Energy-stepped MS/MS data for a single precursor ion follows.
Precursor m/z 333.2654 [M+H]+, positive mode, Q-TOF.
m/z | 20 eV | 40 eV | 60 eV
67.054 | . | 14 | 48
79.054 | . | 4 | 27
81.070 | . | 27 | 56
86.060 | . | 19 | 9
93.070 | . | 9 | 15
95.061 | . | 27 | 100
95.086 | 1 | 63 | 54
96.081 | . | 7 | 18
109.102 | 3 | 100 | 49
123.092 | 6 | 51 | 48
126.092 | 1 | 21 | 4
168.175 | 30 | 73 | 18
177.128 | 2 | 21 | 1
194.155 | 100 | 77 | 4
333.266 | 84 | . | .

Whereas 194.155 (C12H20NO+) is the most intense fragment under gentle conditions, 95.061 (C5H7N2+) prevails under harsh ones.
Peak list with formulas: 194.155 C12H20NO+; 177.128 C12H17O+; 168.175 C11H22N+; 126.092 C7H12NO+; 123.092 C7H11N2+; 109.102 C8H13+; 96.081 C6H10N+; 95.086 C7H11+. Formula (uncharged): C19H32N4O. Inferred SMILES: CC(Cc1cnn(C)c1)NC(=O)N1CCCC2(CCCCC2)CC1.
